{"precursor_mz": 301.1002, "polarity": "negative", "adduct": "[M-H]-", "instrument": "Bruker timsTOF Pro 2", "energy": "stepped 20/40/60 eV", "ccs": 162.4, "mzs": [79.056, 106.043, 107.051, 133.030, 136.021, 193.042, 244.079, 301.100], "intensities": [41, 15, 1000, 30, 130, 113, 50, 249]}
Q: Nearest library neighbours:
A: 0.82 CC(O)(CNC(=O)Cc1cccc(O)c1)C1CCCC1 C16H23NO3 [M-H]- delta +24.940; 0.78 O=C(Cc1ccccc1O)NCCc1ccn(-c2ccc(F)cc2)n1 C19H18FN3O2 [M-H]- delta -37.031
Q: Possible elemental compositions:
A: C8H17ClF2N6O2 (+1.7 ppm), C16H15FN2O3 (+2.7 ppm), C14H20FO4P (-2.8 ppm), C9H23N2O5PS (+3.1 ppm); 50 CHNOPSFCl formulas within 10 ppm
Q: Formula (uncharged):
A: C16H15FN2O3
Q: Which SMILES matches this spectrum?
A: CNC(=O)c1cc(NC(=O)Cc2cccc(O)c2)ccc1F
Q: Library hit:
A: 2-fluoro-5-[2-(3-hydroxyphenyl)acetamido]-N-methylbenzamide
